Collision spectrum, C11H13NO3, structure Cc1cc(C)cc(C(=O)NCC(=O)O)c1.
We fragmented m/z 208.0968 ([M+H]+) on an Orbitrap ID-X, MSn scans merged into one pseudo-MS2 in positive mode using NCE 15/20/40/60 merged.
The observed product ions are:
BEGIN PEAKS
* mz:51.023, height:8
* mz:53.039, height:4
* mz:65.039, height:2
* mz:77.038, height:17
* mz:79.054, height:33
* mz:95.049, height:33
* mz:103.054, height:19
* mz:105.070, height:33
* mz:123.080, height:32
* mz:133.065, height:100
END PEAKS
